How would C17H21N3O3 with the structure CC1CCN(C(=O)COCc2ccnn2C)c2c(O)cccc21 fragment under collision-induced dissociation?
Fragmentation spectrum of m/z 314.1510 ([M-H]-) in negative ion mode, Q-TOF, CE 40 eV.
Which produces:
162.0927  1.00 <C10H12NO->
134.0613  0.14 <C8H8NO->
81.0468  0.09 <C4H5N2->
146.0975  0.07 <C10H12N->
160.0767  0.04 <C10H10NO->
174.0930  0.03 <C11H12NO->
144.0815  0.03 <C10H10N->
CCS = 177.3
